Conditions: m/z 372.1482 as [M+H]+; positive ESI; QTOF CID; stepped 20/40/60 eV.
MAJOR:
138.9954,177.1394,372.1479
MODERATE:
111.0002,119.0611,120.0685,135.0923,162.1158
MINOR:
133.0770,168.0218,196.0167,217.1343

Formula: C20H22ClN3O2
Smiles: N1(C)CC(C)CN(C(=O)CNC(=O)c2cccc(Cl)c2)c2ccccc21
